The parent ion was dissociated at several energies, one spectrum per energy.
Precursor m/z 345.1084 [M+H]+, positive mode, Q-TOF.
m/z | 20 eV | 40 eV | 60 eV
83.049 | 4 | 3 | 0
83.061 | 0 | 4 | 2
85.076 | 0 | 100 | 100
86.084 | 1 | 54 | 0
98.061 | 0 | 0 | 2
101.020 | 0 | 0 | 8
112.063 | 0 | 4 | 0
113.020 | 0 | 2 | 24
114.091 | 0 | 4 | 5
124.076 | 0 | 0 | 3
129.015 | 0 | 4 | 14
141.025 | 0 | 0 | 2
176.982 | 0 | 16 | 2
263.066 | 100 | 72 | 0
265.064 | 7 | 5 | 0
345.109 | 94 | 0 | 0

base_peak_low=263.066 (C10H13F2N2O2S+); base_peak_high=85.076 (C4H9N2+)
Fragments	263.066 C10H13F2N2O2S+; 176.982 C6H3F2O2S+; 113.020 C6H3F2+; 86.084 C4H10N2+; 85.076 C4H9N2+
Formula	C15H18F2N2O3S
Smiles	C=CCCC(=O)N1CCN(S(=O)(=O)c2ccc(F)cc2F)CC1
Name	1-[4-(2,4-difluorobenzenesulfonyl)piperazin-1-yl]pent-4-en-1-one
